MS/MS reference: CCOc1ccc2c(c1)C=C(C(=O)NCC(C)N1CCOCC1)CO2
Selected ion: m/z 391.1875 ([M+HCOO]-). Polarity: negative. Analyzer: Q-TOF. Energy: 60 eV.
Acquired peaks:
m/e  Abundance  assignment
117.0346  3  C8H5O-
118.0401  3
145.0292  29  C9H5O2-
146.0367  100  C9H6O2-
158.0590  5
159.0476  4
315.1362  7  C17H19N2O4-
